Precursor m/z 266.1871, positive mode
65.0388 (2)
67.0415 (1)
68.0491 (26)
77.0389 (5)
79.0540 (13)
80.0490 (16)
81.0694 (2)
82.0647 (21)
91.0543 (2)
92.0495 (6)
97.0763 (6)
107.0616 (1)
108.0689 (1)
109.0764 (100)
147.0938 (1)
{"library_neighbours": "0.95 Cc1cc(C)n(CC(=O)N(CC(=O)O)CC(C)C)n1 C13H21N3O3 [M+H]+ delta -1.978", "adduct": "[M+H]+", "candidate_formulas": "C14H23N3O2 (+3.0 ppm), C9H24ClN7 (+6.2 ppm), C7H20FN9O (+8.8 ppm); 8 CHNOPSFCl formulas within 10 ppm", "formula": "C14H23N3O2", "precursor_ion": "C14H24N3O2+", "fragments": "109.0764 C6H9N2+; 97.0763 C5H9N2+; 92.0495 C6H6N+; 82.0647 C5H8N+; 80.0490 C5H6N+; 79.0540 C6H7+; 68.0491 C4H6N+", "smiles": "Cc1cc(C)n(CC(=O)N2CC(C)OCC2(C)C)n1", "name": "2-(3,5-dimethyl-1H-pyrazol-1-yl)-1-(2,5,5-trimethylmorpholin-4-yl)ethan-1-one", "instrument": "Bruker timsTOF Pro 2", "collision_energy": "60 eV", "ccs": "165.9"}
